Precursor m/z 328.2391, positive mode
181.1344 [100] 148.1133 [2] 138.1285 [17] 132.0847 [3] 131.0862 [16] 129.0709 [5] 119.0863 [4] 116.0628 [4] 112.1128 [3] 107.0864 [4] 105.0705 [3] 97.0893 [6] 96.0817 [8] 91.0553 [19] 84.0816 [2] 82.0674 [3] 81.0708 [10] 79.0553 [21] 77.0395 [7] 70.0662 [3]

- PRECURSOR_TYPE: [M+H]+
- Neutral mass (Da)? 327.2311
- Formulas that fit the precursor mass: C17H30FN3O2 (-1.2 ppm), C20H29N3O (+2.3 ppm), C14H31F2N3O3 (-4.7 ppm), C13H26FN9 (+7.0 ppm), C17H33N3OS (-8.0 ppm); 11 CHNOPSFCl formulas within 10 ppm
- Empirical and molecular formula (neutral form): C20H29N3O
- Identify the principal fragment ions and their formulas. 181.1344 C10H17N2O+; 138.1285 C9H16N+; 131.0862 C10H11+; 91.0553 C7H7+; 79.0553 C6H7+
- Present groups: tertiary amine; urea; benzene ring; piperidine
- Structure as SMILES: CN1C2CCCC1CC(NC(=O)N1CCc3ccccc3CC1)C2
- Instrument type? Bruker timsTOF Pro 2
- Which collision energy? 60 eV
- CCS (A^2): 184.3
